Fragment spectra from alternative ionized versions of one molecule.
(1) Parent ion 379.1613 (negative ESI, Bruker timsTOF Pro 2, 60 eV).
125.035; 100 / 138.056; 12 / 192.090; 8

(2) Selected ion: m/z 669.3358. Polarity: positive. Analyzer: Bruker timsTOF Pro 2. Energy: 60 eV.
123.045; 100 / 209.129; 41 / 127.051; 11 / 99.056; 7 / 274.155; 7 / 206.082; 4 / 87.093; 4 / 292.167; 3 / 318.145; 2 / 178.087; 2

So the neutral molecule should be 334.1631 from 379.1613 as [M+HCOO]-; 334.1643 from 669.3358 as [2M+H]+.
- Suggest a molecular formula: C16H22N4O4
- Determine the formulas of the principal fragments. from the [2M+H]+ precursor, 274.155 C15H20N3O2+; 209.129 C11H17N2O2+; 127.051 C5H7N2O2+; 123.045 C7H7O2+; 99.056 C4H7N2O+
- Enter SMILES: Cc1cc(C(=O)N2CCN(C(=O)C3(NC(N)=O)CC3)CC2)c(C)o1
